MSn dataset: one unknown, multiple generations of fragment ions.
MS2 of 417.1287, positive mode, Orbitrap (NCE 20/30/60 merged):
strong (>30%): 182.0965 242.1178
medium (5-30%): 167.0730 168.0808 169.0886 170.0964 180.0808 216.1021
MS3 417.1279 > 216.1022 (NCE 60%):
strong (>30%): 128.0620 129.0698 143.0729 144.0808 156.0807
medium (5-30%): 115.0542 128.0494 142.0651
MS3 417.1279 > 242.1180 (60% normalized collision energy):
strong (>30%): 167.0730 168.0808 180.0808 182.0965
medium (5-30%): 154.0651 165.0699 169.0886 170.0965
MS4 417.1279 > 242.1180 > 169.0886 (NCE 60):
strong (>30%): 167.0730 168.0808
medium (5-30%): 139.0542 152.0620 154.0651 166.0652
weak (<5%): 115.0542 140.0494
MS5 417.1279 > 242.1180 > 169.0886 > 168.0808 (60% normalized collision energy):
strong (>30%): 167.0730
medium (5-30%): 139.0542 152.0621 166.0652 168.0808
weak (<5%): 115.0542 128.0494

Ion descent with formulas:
C21H22FN2O4S+ -(C8H8FNO2S)-> C13H14NO2+
C21H22FN2O4S+ -(C6H6FNO2S)-> C15H16NO2+ -(C3H5O2)-> C12H11N+ -(H)-> C12H10N+
ADDUCT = [M+H]+
FORMULA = C21H21FN2O4S
CLASS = Carbazoles
SMILES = O=C(O)CCn1c2c(c3ccccc31)CC(NS(=O)(=O)c1ccc(F)cc1)CC2
NAME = Ramatroban
